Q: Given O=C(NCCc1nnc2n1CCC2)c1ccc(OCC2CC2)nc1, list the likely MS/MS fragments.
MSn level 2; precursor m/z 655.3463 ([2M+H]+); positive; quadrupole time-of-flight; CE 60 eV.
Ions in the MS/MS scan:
122.0240 (Intensität 18) 136.0823 (Intensität 13) 136.0882 (Intensität 100) 153.1160 (Intensität 23) 176.0699 (Intensität 38) 190.1307 (Intensität 23) 190.1358 (Intensität 18) 256.1183 (Intensität 15) 274.1279 (Intensität 41) 328.1778 (Intensität 64)
